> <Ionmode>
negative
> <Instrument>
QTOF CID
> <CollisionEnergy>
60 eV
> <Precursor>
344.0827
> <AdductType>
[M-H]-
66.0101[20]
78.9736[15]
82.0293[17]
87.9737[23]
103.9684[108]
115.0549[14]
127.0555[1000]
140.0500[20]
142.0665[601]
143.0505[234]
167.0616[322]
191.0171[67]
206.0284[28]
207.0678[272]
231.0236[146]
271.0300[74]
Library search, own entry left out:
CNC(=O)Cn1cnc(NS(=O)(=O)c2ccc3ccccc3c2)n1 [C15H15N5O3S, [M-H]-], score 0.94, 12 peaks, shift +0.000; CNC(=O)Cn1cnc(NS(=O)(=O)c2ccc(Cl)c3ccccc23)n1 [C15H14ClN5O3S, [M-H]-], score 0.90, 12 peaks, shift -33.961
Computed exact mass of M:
345.0896
Possible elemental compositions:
C15H15N5O3S (+1.2 ppm), C10H18F3N5OS2 (-1.5 ppm), C9H21Cl2N7OS (-1.6 ppm); 87 CHNOPSFCl formulas within 10 ppm
What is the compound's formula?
C15H15N5O3S
Formula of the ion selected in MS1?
C15H14N5O3S-
Moieties:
amide, sulfonamide, benzene ring
Structure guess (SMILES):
N(c1ncn(CC(=O)NC)n1)S(=O)(=O)c1cccc2ccccc12
